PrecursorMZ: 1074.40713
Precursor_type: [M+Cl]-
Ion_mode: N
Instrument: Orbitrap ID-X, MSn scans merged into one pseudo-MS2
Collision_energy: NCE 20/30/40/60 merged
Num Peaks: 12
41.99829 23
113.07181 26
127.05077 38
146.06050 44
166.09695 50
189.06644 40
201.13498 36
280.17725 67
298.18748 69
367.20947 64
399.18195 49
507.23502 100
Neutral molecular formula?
C46H65N13O11S2
PRECURSOR_FORMULA:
C46H65ClN13O11S2-
Annotated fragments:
201.13498 C8H17N4O2-, 41.99829 CNO-
Rings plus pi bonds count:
21
Groups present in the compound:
amide, lactam, primary amine, benzene ring, pyrrolidine
Elucidated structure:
NCCCCC(NC(=O)C1CCCN1C(=O)C1CSSCC(N)C(=O)NC(Cc2ccccc2)C(=O)NC(Cc2ccccc2)C(=O)NC(CCC(N)=O)C(=O)NC(CC(N)=O)C(=O)N1)C(=O)NCC(N)=O
What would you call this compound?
Felypressin
